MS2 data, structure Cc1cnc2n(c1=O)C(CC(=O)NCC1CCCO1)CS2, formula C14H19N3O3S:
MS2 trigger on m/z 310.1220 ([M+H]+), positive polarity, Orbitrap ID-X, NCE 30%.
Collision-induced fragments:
mz = [84.0443,85.0646,122.0600,168.1019,181.0430,209.0379]
rel_int = [14,8,2,87,21,100]
